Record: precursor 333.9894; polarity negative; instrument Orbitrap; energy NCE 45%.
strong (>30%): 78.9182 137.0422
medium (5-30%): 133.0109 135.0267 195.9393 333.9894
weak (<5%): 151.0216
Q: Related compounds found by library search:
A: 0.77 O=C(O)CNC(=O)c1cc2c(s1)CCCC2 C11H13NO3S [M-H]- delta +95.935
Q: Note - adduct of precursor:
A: [M-H]-
Q: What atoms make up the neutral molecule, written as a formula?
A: C15H14BrNOS
Q: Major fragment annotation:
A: 137.0422 C8H9S-; 133.0109 C8H5S-; 78.9182 Br-
Q: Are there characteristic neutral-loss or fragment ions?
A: 78.9182 = bromide
Q: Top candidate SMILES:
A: O=C(Nc1ccc(Br)cc1)c1cc2c(s1)CCCC2
